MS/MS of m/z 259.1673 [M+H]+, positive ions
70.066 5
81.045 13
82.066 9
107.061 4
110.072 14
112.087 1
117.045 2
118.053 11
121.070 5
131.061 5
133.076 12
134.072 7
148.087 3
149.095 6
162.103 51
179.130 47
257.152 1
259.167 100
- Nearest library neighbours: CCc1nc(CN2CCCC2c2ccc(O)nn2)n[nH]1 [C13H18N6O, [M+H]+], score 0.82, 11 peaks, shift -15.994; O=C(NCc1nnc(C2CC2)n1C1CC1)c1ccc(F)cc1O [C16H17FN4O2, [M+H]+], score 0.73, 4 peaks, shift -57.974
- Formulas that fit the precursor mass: C12H22F4O (-2.5 ppm), C13H18N6 (+2.8 ppm), C12H23ClN4 (-4.3 ppm), C7H20F2N6O2 (-6.0 ppm), C12H22N2O4 (+8.0 ppm); 8 CHNOPSFCl formulas within 10 ppm
- Deduce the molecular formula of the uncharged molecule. C13H18N6
- Write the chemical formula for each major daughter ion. 179.130 C9H15N4+; 162.103 C9H12N3+; 133.076 C8H9N2+; 110.072 C5H8N3+; 81.045 C4H5N2+
- Give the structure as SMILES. CCc1nc(CN2CCCC2c2ncccn2)n[nH]1
- MS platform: Bruker timsTOF Pro 2
- Which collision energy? 20/40/60 eV combined
- Collision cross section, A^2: 159.7
